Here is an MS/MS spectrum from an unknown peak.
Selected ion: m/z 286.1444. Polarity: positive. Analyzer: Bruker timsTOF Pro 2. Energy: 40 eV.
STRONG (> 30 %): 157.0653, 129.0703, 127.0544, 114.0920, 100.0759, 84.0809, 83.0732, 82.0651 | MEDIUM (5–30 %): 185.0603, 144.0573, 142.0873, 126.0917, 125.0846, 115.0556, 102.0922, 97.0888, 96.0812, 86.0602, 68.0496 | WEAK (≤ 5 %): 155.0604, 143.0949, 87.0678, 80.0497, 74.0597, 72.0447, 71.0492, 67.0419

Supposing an [M+H]+ ion, M works out to 286.1444 - 1.0073 = 285.1371 Da.
Even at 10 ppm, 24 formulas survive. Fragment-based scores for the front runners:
C17H19NO3 +2.2 ppm, 100%
C7H17F2N7O3 +3.6 ppm, 95%
C15H16FN5 -6.5 ppm, 95%
The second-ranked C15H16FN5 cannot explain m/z 125.0846, whereas C17H19NO3 assigns it as C7H11NO+.
Formula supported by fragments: C17H19NO3, +2.2 ppm, RDBE 9.
Fragments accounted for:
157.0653 C11H9O+, loss of C6H11NO2
129.0703 C10H9+, loss of C7H11NO3
127.0544 C10H7+, loss of C7H13NO3
114.0920 C6H12NO+, loss of C11H8O2
84.0809 C5H10N+, loss of C12H10O3; tetrahydropyridinium (piperidine type)
83.0732 C5H9N+, loss of C12H11O3
82.0651 C5H8N+, loss of C12H12O3
Likely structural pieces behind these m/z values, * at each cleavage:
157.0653 *COc1ccc2ccccc2c1
129.0703 *c1ccc2ccccc2c1
127.0544 *c1ccc2ccccc2c1
114.0920 *C(=O)N1CCCC(*)C1
Compound: 1-(3-hydroxypiperidin-1-yl)-2-(naphthalen-2-yloxy)ethan-1-one. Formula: C17H19NO3. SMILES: O=C(COc1ccc2ccccc2c1)N1CCCC(O)C1.
